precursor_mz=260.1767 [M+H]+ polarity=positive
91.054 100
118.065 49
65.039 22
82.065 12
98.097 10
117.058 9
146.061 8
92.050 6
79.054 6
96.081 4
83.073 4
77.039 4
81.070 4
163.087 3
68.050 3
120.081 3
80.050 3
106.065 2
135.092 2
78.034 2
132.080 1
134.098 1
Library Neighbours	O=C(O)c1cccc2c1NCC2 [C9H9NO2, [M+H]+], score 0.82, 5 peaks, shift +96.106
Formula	C15H21N3O
Fragments	146.061 C9H8NO+, 118.065 C8H8N+, 117.058 C8H7N+, 98.097 C6H12N+, 92.050 C6H6N+, 82.065 C5H8N+, 79.054 C6H7+, 65.039 C5H5+
Smiles	CC1(C)NCCC1NC(=O)c1ccnc(C2CC2)c1
Instrument	Bruker timsTOF Pro 2
Collision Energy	60 eV
Ccs	169.2
